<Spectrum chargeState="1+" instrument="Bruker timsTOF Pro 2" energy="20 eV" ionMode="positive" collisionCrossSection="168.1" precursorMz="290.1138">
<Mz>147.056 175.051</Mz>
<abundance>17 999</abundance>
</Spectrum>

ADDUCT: [M+H]+
NEUTRAL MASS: 289.1063
FORMULA: C14H15N3O4
FRAGMENTS: 175.051 C9H7N2O2+
SMILES: C1CC(C(=O)O)N(C(=O)c2ccc3[nH]c(=O)n(C)c3c2)C1
